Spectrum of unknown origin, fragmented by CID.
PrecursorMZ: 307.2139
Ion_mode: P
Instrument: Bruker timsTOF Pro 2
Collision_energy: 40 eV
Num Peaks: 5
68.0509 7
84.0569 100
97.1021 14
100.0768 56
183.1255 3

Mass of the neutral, [M+H]+ basis: 307.2139 - 1.0073 = 306.2066 Da
My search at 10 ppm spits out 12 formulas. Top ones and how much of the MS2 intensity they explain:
C13H27FN4O3 -0.3 ppm, 100%
C14H31N2O3P -2.0 ppm, 100%
C16H26N4O2 +3.4 ppm, 100%
Candidate C16H26N4O2 preferred (+3.4 ppm, RDBE 6); candidates such as C13H27FN4O3 achieve the same coverage only with more heteroatom kinds.
How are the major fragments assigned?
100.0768 C5H10NO+, loss of C11H17N3O
97.1021 C7H13+, loss of C9H14N4O2
84.0569 C3H6N3+, loss of C13H21NO2
68.0509 C4H6N+, loss of C12H21N3O2
Substructures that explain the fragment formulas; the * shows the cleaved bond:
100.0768 *C1CC(OC)CN1*
97.1021 *C1CCCCCC1
84.0569 *c1nncn1C
The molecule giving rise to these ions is COC1CC(c2nncn2C)N(C(=O)C2CCCCCC2)C1 (C16H26N4O2).
